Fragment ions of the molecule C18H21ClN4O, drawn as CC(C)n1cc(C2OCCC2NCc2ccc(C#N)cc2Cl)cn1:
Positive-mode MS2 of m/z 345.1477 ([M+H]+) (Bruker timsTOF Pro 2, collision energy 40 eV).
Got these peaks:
122.0723:11 135.0810:4 150.0117:100[C8H5ClN+] 153.0908:7 164.1192:20 195.1377:7 303.1011:15[C15H16ClN4O+]
